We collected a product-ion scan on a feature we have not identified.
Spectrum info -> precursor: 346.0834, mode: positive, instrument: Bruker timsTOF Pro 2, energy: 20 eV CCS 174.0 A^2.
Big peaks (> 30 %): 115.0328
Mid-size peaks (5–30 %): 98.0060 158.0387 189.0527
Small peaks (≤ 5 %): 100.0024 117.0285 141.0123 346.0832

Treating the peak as [M+H]+ leaves a neutral of 346.0834 - 1.0073 = 345.0761 Da.
95 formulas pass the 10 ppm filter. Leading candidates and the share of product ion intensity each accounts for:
C9H20N3O7PS +0.5 ppm, 100%
C14H14F3N3O2S +0.7 ppm, 100%
C8H14ClF2N7O4 -0.8 ppm, 100%
C12H17ClN5O3P +1.1 ppm, 100%
C12H11N9O2S +1.4 ppm, 100%
Both C14H14F3N3O2S and C12H11N9O2S account for the product ions equally. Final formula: C14H14F3N3O2S (+0.7 ppm, RDBE 8).
Fragment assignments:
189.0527 C9H8F3O+, loss of C5H7N3OS
158.0387 C5H8N3OS+, loss of C9H7F3O
115.0328 C4H7N2S+, loss of C10H8F3NO2
98.0060 C4H4NS+, loss of C10H11F3N2O2
ID: CC(NC(=O)NCc1cscn1)c1ccc(OC(F)(F)F)cc1  FORMULA: C14H14F3N3O2S
